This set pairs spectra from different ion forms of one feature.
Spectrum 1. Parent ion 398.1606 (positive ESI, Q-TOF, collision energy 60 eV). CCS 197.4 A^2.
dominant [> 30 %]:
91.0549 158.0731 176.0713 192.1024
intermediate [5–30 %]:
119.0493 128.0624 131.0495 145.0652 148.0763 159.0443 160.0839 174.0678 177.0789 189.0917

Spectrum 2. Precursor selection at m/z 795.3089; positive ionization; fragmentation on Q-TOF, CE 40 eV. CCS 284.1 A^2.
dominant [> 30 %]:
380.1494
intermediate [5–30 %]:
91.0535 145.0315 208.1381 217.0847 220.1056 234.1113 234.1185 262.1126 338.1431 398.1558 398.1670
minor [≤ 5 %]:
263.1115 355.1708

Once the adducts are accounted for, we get 397.1533 from 398.1606 as [M+H]+, 397.1508 from 795.3089 as [2M+H]+.
1. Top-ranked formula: C22H23NO6
2. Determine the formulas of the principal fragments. from the [2M+H]+ precursor, 380.1494 C22H22NO5+, 234.1113 C13H16NO3+, 217.0847 C13H13O3+, 91.0535 C7H7+
3. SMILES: COc1cc2c(cc1OC)C(CC(=O)O)N(C(=O)C1Cc3ccccc3O1)CC2
